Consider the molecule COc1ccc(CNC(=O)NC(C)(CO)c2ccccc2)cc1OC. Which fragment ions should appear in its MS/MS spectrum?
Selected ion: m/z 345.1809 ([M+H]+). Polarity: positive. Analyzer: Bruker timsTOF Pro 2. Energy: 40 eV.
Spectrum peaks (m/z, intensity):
91.054 2 C7H7+
107.050 4 C7H7O+
108.057 2 C7H8O+
115.055 3 C9H7+
117.070 10 C9H9+
134.097 5 C9H12N+
135.081 7 C9H11O+
136.053 4 C8H8O2+
151.076 100 C9H11O2+
Ion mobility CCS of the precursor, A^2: 178.7
